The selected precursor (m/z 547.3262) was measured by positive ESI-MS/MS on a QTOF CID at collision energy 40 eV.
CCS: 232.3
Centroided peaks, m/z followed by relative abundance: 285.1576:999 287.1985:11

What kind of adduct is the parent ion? [2M+Na]+. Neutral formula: C15H22N2O2. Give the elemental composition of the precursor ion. C30H44N4NaO4+. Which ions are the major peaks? 285.1576 C15H22N2NaO2+.
